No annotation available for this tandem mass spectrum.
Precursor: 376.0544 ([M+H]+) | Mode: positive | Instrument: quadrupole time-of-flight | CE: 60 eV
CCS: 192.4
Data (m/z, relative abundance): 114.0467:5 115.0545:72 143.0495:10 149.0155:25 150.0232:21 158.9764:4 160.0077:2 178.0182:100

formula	C16H19Cl2NO3S
groups	amide, benzene ring, aryl chloride
smiles	S1(=O)(=O)CCC(N(C)C(=O)C2CC2c2ccc(Cl)c(Cl)c2)CC1
